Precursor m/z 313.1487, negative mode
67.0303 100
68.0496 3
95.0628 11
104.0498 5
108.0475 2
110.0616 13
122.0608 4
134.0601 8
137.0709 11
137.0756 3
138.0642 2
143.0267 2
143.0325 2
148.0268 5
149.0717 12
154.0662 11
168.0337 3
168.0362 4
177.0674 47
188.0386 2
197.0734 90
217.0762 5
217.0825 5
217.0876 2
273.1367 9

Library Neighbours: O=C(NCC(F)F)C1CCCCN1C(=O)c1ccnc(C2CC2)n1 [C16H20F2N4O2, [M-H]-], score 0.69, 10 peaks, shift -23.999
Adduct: [M-H]-
Neutral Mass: 314.1554
Formula: C14H20F2N4O2
Precursor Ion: C14H19F2N4O2-
Fragments: 197.0734 C9H10FN2O2-; 177.0674 C9H9N2O2-; 149.0717 C8H9N2O-; 110.0616 C6H8NO-; 67.0303 C3H3N2-
Groups: amide, piperidine, pyrazole
Smiles: CCn1nccc1C(=O)N1CCCCC1C(=O)NCC(F)F
Instrument: Bruker timsTOF Pro 2
Collision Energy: 40 eV
Ccs: 168.9
